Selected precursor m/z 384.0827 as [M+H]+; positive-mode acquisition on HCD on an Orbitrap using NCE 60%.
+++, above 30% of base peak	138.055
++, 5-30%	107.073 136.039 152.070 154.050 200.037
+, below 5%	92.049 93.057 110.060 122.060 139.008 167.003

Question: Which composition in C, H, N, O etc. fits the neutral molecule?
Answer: C16H15F2N3O4S
Question: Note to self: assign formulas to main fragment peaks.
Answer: 138.055 C7H8NO2+, 136.039 C7H6NO2+, 107.073 C7H9N+
Question: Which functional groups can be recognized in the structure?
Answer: methoxy, benzene ring, pyridine, imidazole
Question: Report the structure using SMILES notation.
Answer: COc1ccnc(C[S+]([O-])c2nc3ccc(OC(F)F)cc3[nH]2)c1OC
Question: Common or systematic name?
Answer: pantoprazole
